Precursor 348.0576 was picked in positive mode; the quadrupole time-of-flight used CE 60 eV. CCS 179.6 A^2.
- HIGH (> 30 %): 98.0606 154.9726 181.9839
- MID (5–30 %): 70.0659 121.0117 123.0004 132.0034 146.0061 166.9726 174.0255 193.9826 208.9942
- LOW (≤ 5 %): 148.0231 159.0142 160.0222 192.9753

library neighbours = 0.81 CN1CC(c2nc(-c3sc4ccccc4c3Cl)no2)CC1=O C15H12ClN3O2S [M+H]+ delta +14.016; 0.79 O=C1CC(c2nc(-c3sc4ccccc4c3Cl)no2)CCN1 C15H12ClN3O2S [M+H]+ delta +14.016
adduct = [M+H]+
candidate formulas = C12H12F6NO2P (-1.9 ppm), C16H14ClN3O2S (+2.3 ppm), C8H10ClF4N7O2 (-5.0 ppm), C19H10FN3OS (-7.3 ppm); 107 CHNOPSFCl formulas within 10 ppm
formula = C16H14ClN3O2S
rdbe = 11
groups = lactam; benzene ring; thiophene; aryl chloride
smiles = C1CCC(Cc2nc(-c3sc4ccccc4c3Cl)no2)NC1=O
